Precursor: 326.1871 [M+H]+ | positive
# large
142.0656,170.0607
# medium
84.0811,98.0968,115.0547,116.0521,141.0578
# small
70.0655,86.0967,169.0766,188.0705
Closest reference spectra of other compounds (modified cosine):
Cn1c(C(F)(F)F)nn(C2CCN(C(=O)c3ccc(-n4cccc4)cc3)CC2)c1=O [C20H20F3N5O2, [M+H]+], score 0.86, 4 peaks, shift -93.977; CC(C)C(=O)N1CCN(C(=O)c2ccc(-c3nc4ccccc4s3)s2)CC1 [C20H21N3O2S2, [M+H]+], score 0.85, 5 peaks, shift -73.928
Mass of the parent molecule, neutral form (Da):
325.1790
Candidate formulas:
C16H24FN3O3 (-1.1 ppm), C19H23N3O2 (+2.4 ppm), C11H28ClN7S (-5.3 ppm); 28 CHNOPSFCl formulas within 10 ppm
Neutral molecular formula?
C19H23N3O2
Which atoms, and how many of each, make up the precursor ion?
C19H24N3O2+
Key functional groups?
amide, lactam, benzene ring, pyridine
Propose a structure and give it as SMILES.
O=C1CCN(C(=O)Cc2ccc3cccnc3c2)CCCCCN1
Instrument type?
Bruker timsTOF Pro 2
Which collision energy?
60 eV
CCS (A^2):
170.5
